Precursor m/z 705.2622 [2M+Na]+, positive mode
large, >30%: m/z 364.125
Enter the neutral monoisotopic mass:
341.1351
Elemental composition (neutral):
C16H18F3N3O2
Which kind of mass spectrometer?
Bruker timsTOF Pro 2
Energy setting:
20/40/60 eV combined
CCS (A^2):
287.7
